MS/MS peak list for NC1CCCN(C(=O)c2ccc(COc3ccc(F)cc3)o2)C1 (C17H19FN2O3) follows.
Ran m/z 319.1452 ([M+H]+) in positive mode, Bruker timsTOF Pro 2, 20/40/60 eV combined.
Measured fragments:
115.055(154)
127.088(81)
135.061(73)
145.046(76)
149.041(99)
219.046(999)
302.119(651)
319.146(217)
Ion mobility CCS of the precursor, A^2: 177.8
